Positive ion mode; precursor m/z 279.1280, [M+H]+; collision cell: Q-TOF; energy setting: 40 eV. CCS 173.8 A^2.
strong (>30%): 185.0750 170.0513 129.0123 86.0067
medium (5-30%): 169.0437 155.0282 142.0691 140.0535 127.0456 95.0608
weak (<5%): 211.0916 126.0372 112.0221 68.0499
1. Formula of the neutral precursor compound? C13H18N4OS
2. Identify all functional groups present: amide, pyrazole, thiazole
3. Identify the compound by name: 2-tert-butyl-N-[1-(1H-pyrazol-4-yl)ethyl]-1,3-thiazole-5-carboxamide
4. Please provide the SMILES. CC(C)(C)c1ncc(C(=O)NC(C)c2cn[nH]c2)s1
